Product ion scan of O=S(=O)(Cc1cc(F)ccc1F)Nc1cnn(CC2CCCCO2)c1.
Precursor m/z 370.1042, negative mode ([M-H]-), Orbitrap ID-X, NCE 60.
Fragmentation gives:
major (above 30% of base peak): 63.962 [O2S-]. moderate (5-30%): 61.970 [NOS-] 113.020 [C6H3F2-] 176.062. minor (below 5%): 61.988.
